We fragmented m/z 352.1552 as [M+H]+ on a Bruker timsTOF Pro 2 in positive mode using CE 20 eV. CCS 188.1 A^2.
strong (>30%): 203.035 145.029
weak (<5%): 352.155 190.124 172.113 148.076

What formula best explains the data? C21H21NO4. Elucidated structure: Cc1cccc(C(C)C)c1NC(=O)COC(=O)c1cc2ccccc2o1. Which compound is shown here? {[2-methyl-6-(propan-2-yl)phenyl]carbamoyl}methyl 1-benzofuran-2-carboxylate.
